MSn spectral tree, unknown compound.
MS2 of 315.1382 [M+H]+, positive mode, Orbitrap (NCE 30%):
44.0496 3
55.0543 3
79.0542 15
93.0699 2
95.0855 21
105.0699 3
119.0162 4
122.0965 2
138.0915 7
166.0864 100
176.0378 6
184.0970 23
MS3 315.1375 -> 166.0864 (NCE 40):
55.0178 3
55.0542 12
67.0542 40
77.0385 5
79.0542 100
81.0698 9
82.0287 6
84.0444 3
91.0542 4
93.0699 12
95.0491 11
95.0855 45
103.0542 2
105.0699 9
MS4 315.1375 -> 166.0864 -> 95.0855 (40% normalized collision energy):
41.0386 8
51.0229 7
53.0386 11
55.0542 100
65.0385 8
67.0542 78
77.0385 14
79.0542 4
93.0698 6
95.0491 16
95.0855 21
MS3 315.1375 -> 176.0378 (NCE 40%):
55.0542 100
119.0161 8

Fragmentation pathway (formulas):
C14H23N2O4S+ -(C5H11NO2S)-> C9H12NO2+ -(C2HNO2)-> C7H11+
C14H23N2O4S+ -(C8H13NO)-> C6H10NO3S+
Question: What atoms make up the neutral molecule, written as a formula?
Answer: C14H22N2O4S
Question: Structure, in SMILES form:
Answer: C12CCC(O1)C1CN(C(=O)N(C)C3CCS(=O)(=O)C3)CC21
